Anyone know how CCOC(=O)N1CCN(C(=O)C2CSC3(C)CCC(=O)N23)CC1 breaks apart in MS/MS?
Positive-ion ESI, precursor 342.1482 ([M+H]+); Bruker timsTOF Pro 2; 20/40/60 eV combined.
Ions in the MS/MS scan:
strong (>30%): 184.043 156.048 94.066
medium (5-30%): 342.148 159.113 128.053 122.061 113.071 110.061 98.061
weak (<5%): 324.138 296.107 245.094 158.044 111.026 82.065
